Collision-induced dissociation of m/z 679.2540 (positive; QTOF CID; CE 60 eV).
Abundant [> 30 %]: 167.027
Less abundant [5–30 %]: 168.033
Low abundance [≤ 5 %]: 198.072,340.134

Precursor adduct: [2M+H]+
Anyone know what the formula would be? C17H22ClNO4
Which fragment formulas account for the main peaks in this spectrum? 167.027 C9H8ClO+
Translate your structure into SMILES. Cc1cc(Cl)c(C(=O)N(CCC(=O)O)C2CCOCC2)cc1C
